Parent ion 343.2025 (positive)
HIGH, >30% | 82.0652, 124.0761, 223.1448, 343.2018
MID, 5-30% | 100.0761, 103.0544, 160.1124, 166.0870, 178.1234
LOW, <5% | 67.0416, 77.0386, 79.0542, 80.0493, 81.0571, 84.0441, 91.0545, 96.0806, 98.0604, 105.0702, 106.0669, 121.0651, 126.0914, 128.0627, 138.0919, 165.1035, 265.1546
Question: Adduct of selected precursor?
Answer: [M+H]+
Question: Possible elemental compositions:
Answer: C15H29F3N2OS (-0.1 ppm), C17H27FN2O4 (-0.8 ppm), C20H26N2O3 (+2.6 ppm), C19H31ClO3 (-2.8 ppm), C12H30N4O5S (+4.5 ppm); 39 CHNOPSFCl formulas within 10 ppm
Question: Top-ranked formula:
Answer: C20H26N2O3
Question: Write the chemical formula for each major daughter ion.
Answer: 223.1448 C12H19N2O2+; 178.1234 C11H16NO+; 124.0761 C7H10NO+; 100.0761 C5H10NO+; 82.0652 C5H8N+
Question: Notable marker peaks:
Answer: 100.0761 = methylene-morpholinium; 91.0545 = benzyl/tropylium; 77.0386 = phenyl
Question: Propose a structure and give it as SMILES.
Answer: C1C(C)OCC(c2ccccc2)N1C(=O)CC(C)c1c(C)noc1C
Question: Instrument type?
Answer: Bruker timsTOF Pro 2
Question: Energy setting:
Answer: 20/40/60 eV combined
Question: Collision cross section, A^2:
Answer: 181.0
